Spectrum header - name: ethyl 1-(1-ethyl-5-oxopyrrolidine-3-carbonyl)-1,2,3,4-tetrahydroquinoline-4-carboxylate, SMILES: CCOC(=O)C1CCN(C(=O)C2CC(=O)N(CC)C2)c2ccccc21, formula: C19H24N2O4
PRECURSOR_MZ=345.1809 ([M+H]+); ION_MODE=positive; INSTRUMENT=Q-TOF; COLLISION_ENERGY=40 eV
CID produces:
84.045 <50> "C4H6NO+" | 84.081 <3> "C5H10N+" | 112.076 <59> "C6H10NO+" | 130.066 <8> "C9H8N+" | 132.081 <100> "C9H10N+" | 158.061 <3> "C10H8NO+" | 186.092 <15> "C12H12NO+" | 204.102 <5> "C12H14NO2+" | 206.118 <8> "C12H16NO2+" | 214.086 <11> "C13H12NO2+" | 260.092 <3> "C14H14NO4+" | 260.128 <10> "C15H18NO3+" | 288.124 <25> "C16H18NO4+"
Ion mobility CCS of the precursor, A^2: 258.9
